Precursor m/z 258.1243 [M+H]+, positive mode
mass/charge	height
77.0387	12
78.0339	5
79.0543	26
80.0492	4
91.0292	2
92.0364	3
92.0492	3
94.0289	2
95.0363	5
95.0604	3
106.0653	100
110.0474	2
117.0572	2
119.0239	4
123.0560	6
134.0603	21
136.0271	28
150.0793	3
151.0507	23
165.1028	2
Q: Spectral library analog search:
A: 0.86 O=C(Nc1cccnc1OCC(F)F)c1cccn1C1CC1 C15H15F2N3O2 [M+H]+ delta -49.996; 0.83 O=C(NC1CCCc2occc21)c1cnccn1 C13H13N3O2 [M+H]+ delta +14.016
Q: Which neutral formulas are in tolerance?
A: C14H15N3O2 (+2.3 ppm), C12H20NO3P (-4.1 ppm), C11H19ClF3N (+4.7 ppm), C10H21ClFNO3 (-9.2 ppm); 16 CHNOPSFCl formulas within 10 ppm
Q: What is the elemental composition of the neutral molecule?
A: C14H15N3O2
Q: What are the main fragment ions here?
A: 151.0507 C7H7N2O2+; 136.0271 C6H4N2O2+; 134.0603 C8H8NO+; 106.0653 C7H8N+; 77.0387 C6H5+
Q: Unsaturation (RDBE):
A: 9
Q: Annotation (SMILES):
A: COc1ncccc1NC(=O)c1cccn1C1CC1
Q: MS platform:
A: Bruker timsTOF Pro 2
Q: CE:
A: 40 eV
Q: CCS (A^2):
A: 162.8
